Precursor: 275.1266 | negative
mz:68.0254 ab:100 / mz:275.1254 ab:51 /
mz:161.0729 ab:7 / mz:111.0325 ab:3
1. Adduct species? [M-H]-
2. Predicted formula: C12H16N6O2
3. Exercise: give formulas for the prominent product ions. 161.0729 C9H9N2O-, 68.0254 C2H2N3-
4. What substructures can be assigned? amide; pyrazole
5. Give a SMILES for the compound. CCn1nccc1C1OCCC1NC(=O)c1nc[nH]n1
6. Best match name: N-[(2S,3S)-2-(1-ethyl-1H-pyrazol-5-yl)oxolan-3-yl]-1H-1,2,4-triazole-3-carboxamide
7. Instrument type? Bruker timsTOF Pro 2
8. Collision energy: 40 eV
9. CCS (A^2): 166.3
